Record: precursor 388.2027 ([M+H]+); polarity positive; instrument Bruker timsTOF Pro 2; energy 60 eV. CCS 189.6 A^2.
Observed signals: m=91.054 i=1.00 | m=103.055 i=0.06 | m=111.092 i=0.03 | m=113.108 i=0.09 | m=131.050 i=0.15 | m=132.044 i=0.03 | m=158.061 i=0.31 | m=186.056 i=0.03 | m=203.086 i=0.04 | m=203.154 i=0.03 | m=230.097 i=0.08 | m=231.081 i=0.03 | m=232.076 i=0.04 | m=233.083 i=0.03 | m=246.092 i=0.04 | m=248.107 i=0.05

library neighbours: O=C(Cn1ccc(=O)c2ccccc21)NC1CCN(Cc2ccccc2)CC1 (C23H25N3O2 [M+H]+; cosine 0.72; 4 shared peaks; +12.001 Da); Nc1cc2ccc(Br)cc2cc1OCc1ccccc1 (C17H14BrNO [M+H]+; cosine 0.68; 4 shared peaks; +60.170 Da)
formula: C24H25N3O2
fragments: 158.061 C10H8NO+; 113.108 C6H13N2+; 91.054 C7H7+
rdbe: 14
name: 3-{2-[(3aR,6aS)-5-benzyl-octahydropyrrolo[3,4-c]pyrrol-2-yl]-2-oxoethyl}-1,2-dihydroisoquinolin-1-one
smiles: O=C(Cc1cc2ccccc2c(=O)[nH]1)N1CC2CN(Cc3ccccc3)CC2C1
